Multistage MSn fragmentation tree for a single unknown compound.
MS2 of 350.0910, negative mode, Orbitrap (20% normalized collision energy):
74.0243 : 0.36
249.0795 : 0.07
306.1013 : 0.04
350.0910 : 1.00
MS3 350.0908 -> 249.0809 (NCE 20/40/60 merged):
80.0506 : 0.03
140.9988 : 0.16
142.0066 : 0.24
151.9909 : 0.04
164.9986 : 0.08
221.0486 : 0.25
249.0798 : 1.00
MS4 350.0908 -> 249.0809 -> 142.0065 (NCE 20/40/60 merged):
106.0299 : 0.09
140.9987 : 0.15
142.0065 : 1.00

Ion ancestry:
C16H17ClN3O4- -(C3H3NO3)-> C13H14ClN2O-
Q: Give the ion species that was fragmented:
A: [M-H]-
Q: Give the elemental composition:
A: C16H18ClN3O4
Q: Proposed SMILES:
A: O=C(O)CNC(=O)CN1CCC(c2nc3cc(Cl)ccc3o2)CC1
